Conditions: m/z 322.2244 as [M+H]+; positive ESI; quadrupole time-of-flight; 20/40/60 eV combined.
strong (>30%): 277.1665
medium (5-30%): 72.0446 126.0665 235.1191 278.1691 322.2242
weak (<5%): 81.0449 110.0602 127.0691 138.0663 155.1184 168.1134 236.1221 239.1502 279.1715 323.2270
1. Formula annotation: C16H27N5O2
2. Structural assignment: CC(C)N(C)c1cnn(C2CCCN(C(=O)N(C)C)C2)c(=O)c1
